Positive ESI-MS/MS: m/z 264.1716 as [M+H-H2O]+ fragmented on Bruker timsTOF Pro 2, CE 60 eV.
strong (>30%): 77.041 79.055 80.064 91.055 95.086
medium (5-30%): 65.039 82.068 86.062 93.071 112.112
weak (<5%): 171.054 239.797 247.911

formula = C14H23N3O3
smiles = CCc1onc(C)c1NC(=O)NCC1(O)CCCCC1
